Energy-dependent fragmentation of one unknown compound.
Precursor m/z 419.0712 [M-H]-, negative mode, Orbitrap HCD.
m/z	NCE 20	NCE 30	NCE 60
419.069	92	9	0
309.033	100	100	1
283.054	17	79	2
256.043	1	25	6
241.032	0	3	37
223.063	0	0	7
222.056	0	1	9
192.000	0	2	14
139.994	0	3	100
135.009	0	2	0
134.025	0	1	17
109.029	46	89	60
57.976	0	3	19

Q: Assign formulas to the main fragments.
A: 309.033 C16H9N2O3S-, 283.054 C15H11N2O2S-, 134.025 C7H4NO2-, 109.029 C6H5O2-
Q: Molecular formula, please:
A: C22H16N2O5S
Q: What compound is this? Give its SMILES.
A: c1cc(O)c(O)cc1C(=O)Nc1nc(-c2ccc(O)c(O)c2)c(-c2ccccc2)s1
Q: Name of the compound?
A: COH29
